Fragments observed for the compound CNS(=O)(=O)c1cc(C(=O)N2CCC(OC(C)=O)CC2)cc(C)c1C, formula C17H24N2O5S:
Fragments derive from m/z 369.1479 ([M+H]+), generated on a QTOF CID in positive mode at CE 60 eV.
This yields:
77.039 22 C6H5+
103.055 100 C8H7+
119.050 29
131.050 40 C9H7O+
138.014 21 C7H6OS+
149.006 53 C8H5OS+
166.009 93 C8H6O2S+
195.011 24 C9H7O3S+
CCS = 193.2
